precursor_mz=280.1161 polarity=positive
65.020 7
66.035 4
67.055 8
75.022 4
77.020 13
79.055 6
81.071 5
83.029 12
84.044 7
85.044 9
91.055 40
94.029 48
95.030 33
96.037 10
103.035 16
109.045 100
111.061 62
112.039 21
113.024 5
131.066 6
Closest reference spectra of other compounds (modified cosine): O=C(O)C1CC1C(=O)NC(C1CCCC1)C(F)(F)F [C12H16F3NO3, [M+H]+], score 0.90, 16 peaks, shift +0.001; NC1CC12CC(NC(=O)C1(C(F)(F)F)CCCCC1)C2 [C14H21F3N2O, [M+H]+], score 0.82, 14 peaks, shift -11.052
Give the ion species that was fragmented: [M+H]+
Which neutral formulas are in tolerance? C9H17F4NO4 (-2.0 ppm), C12H16F3NO3 (+2.1 ppm), C10H21N3O2S2 (+4.7 ppm); 19 CHNOPSFCl formulas within 10 ppm
Formula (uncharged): C12H16F3NO3
Product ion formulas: 112.039 C5H6NO2+; 111.061 C7H8F+; 109.045 C7H6F+; 103.035 C5H5F2+; 96.037 C6H5F+; 94.029 C5H4NO+; 83.029 C5H4F+; 77.020 C3H3F2+
Predicted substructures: carboxylic acid, amide, trifluoromethyl
SMILES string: O=C(O)C1CC1C(=O)NC1CCCC(C(F)(F)F)C1
Instrument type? Bruker timsTOF Pro 2
Energy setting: 60 eV
CCS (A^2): 161.1
